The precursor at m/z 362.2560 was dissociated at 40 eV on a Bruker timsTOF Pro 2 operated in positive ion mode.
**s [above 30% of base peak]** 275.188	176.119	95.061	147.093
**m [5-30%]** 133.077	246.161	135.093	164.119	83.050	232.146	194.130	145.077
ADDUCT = [M+H]+
FORMULA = C19H31N5O2
SMILES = N(C)(C)C(=O)CCN1CC(CNC(=O)C2(C)CC2)C(c2cncn2C)C1
